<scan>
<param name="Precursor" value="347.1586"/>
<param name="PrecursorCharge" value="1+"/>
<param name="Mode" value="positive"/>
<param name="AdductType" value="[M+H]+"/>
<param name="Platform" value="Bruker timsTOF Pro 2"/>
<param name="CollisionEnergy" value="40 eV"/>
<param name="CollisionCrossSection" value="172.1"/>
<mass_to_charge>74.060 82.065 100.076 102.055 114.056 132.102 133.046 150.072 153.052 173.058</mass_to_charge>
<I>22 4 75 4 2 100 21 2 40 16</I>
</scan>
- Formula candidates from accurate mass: C16H21F3N2O3 (+2.6 ppm), C16H24F2N2O2S (-3.8 ppm), C19H26N2S2 (-7.0 ppm), C15H27N2O3PS (+9.6 ppm); 67 CHNOPSFCl formulas within 10 ppm
- What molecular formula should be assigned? C16H21F3N2O3
- Identify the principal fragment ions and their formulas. 132.102 C6H14NO2+; 100.076 C5H10NO+; 74.060 C3H8NO+
- Substructure-indicative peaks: 100.076 = methylene-morpholinium
- Can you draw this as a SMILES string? COCC1CN(C(=O)NC(C)c2ccccc2C(F)(F)F)CCO1
